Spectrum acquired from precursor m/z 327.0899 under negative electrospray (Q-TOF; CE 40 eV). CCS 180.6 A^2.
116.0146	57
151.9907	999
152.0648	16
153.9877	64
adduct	[M-H]-
neutral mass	328.0979
formula	C18H17ClN2O2
fragments	151.9907 C7H3ClNO-; 116.0146 C7H2NO-
smiles	Cc1cc(C)c(NC(=O)COc2ccc(C#N)cc2Cl)c(C)c1
